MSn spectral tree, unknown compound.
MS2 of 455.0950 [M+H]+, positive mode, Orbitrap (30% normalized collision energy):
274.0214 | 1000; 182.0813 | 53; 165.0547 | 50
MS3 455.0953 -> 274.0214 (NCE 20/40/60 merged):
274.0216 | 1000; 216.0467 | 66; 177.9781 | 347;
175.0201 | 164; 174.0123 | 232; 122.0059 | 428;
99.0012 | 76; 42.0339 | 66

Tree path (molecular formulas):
C20H19N6O3S2+ -(C9H11NO3)-> C11H8N5S2+
formula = C20H18N6O3S2
smiles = COc1cccc(OC)c1C(=O)NC(=S)Nc1cccc(-c2nn3c(C)nnc3s2)c1
